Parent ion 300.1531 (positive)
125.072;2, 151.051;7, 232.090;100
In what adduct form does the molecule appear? [M+H]+. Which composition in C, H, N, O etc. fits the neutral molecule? C14H19F2N3O2. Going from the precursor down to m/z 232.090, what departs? C5H8. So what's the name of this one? 1-{[2-(cyclopentyloxy)pyridin-4-yl]methyl}-3-(2,2-difluoroethyl)urea. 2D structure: O=C(NCc1ccnc(OC2CCCC2)c1)NCC(F)F. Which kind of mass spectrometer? Bruker timsTOF Pro 2. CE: 20 eV. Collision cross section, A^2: 169.7.
